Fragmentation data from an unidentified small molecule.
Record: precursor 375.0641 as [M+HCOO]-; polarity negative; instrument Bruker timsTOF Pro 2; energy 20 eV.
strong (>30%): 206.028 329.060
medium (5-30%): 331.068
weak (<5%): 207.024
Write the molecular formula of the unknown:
C16H14N2O4S
Proposed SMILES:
O=C(NCc1ccco1)c1ccc(C(=O)NCc2ccco2)s1
